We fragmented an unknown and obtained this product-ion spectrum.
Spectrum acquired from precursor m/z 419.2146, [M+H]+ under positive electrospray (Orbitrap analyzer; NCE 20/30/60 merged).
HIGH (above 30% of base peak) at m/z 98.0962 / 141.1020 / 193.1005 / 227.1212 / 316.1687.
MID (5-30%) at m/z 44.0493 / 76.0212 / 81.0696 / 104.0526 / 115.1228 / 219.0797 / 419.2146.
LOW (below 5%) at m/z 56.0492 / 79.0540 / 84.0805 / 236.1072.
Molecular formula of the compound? C18H34N4O3S2. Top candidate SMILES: C(NC(=O)N1CCCCC1CNS(C)(=O)=O)C1(N2CCSCC2)CCCC1.
